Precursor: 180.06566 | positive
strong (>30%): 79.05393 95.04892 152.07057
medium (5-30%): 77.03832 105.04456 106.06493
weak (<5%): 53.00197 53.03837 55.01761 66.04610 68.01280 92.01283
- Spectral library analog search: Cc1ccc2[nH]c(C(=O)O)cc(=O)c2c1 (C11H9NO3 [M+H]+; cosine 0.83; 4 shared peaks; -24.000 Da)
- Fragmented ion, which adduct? [M+H]+
- Candidate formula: C9H9NO3
- Which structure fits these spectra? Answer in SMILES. O=C(O)c1cc2c(cn1)OCCC2
- Which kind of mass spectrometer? Orbitrap ID-X
- Energy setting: NCE 60
